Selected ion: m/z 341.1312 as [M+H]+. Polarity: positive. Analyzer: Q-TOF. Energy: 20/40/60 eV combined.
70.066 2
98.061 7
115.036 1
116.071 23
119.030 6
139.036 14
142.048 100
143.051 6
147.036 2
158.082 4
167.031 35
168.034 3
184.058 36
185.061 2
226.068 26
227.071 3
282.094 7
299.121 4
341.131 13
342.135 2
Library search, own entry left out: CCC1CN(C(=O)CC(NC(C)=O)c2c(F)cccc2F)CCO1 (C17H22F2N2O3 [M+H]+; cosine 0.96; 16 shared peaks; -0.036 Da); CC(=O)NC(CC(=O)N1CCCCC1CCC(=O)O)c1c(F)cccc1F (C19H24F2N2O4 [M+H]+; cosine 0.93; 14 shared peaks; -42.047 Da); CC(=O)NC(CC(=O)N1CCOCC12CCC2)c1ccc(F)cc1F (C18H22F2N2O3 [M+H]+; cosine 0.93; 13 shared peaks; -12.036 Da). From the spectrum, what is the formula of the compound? C16H18F2N2O4. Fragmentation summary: 282.094 C14H14F2NO3+, 226.068 C11H10F2NO2+, 184.058 C9H8F2NO+, 167.031 C9H5F2O+, 142.048 C7H6F2N+, 139.036 C8H5F2+, 116.071 C5H10NO2+, 98.061 C5H8NO+. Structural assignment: C(C)(=O)NC(CC(=O)N1CCC(C(=O)O)C1)c1c(F)cccc1F.
